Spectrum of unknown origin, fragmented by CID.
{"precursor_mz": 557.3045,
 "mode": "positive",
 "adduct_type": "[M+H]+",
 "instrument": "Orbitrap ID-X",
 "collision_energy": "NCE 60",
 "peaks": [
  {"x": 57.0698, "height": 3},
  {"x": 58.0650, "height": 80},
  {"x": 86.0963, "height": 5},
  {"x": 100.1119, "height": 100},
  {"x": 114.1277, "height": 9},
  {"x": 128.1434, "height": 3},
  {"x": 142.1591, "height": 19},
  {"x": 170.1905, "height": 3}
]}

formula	C31H44N2O5S
smiles	CCCCc1oc2ccc(NS(C)(=O)=O)cc2c1C(=O)c1ccc(OCCCN(CCCC)CCCC)cc1
name	Dronedarone
